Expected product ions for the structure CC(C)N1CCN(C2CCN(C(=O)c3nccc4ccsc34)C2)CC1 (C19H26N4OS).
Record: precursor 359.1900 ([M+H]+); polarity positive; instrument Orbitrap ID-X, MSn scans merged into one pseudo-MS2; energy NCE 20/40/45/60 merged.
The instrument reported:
# Big peaks
359.189 [C19H27N4OS+], 231.059 [C12H11N2OS+], 180.011, 152.016, 141.138 [C8H17N2+], 134.006 [C7H4NS+]
# Mid-size peaks
205.043 [C10H9N2OS+], 63.023 [C5H3+]
